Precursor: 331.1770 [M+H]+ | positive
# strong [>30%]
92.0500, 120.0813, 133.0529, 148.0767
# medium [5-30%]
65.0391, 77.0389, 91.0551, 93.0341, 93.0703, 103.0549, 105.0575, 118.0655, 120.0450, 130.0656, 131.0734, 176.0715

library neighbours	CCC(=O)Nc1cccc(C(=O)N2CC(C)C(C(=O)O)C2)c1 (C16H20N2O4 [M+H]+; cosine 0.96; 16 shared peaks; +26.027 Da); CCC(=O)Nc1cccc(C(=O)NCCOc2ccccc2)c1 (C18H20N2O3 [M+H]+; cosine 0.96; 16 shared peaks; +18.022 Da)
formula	C17H22N4O3
diagnostic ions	77.0389 = phenyl
smiles	c1(NC(=O)CC)cccc(C(=O)NC(c2nc(C)no2)C(C)C)c1
name	N-[2-methyl-1-(3-methyl-1,2,4-oxadiazol-5-yl)propyl]-3-propanamidobenzamide
instrument	Bruker timsTOF Pro 2
collision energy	60 eV
ccs	182.2
